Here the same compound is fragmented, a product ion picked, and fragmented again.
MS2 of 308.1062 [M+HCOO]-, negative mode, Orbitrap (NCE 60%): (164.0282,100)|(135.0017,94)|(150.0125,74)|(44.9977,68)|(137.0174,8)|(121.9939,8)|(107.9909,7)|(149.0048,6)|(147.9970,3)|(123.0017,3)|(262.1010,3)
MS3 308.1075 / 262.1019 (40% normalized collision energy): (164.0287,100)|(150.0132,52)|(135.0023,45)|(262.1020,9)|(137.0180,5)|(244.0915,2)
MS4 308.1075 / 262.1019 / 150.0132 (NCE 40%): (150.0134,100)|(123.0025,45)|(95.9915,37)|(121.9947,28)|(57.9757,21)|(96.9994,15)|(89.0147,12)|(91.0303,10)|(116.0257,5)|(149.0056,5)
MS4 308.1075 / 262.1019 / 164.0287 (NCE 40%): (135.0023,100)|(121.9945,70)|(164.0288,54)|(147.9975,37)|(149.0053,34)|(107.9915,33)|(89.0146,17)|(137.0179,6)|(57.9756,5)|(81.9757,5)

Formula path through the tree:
C14H18N3O3S-, minus CH2O2 gives C13H16N3OS-, minus C7H12O gives C6H4N3S-
C14H18N3O3S-, minus CH2O2 gives C13H16N3OS-, minus C6H10O gives C7H6N3S-
{"formula": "C13H17N3OS", "smiles": "c1nc(NCC2(O)CCCCC2)c2ccsc2n1"}
